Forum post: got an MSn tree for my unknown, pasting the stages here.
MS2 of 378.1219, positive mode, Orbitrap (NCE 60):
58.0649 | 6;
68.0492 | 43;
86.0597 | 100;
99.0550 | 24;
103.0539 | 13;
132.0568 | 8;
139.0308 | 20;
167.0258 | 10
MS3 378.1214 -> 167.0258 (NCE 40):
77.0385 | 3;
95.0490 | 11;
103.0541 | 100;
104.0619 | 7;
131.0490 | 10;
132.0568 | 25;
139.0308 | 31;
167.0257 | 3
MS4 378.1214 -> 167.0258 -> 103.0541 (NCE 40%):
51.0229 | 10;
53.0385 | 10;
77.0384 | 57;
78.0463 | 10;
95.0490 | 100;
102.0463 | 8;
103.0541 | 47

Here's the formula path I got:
C18H21ClN3O4+ -(C9H13N3O3)-> C9H8ClO+ -(CHClO)-> C8H7+
adduct: [M+H]+
formula: C18H20ClN3O4
smiles: CCc1nnc(C2CC(O)CN2C(=O)C2COc3ccc(Cl)cc3C2)o1
